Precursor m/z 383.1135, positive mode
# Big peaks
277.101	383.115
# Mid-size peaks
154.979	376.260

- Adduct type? [M+Na]+
- Determine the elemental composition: C17H20N4O3S
- What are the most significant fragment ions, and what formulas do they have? 277.101 C14H17N2O2S+
- Structural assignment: COc1ccc(-c2nc(CN(C)Cc3noc(C)n3)cs2)cc1OC
- MS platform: Bruker timsTOF Pro 2
- Which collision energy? 20/40/60 eV combined
- CCS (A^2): 206.3
